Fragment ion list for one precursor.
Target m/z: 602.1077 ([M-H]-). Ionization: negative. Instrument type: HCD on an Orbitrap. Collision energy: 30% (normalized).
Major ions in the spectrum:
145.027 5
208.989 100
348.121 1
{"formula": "C27H23F6NO6S", "smiles": "O=S(=O)(c1cccc(C(F)(F)F)c1)N1CC(CC(C)(C)C(=O)O)Oc2ccc(-c3cc(F)cc(OC(F)F)c3)cc21", "name": "Cintirorgon"}
